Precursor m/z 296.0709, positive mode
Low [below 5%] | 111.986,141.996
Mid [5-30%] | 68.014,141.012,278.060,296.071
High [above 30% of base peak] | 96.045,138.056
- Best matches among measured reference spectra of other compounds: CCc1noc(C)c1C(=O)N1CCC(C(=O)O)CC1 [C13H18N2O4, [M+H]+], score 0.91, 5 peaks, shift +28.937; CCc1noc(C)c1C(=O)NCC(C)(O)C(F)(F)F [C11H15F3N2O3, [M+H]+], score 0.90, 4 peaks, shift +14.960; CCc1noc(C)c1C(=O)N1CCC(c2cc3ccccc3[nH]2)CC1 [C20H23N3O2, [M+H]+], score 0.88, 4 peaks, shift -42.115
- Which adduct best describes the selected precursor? [M+H]+
- Formula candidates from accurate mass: C12H10F5NO2 (+1.5 ppm), C14H15Cl2N3 (-2.3 ppm), C12H13N3O4S (+3.2 ppm), C11H16Cl2FN3O (-6.2 ppm), C14H11F2NO4 (-6.7 ppm); 51 CHNOPSFCl formulas within 10 ppm
- Which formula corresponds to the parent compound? C12H13N3O4S
- Which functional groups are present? carboxylic acid, amide, thiazole
- Which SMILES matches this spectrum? CCc1noc(C)c1C(=O)NCc1nc(C(=O)O)cs1
- Which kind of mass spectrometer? Bruker timsTOF Pro 2
- Energy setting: stepped 20/40/60 eV
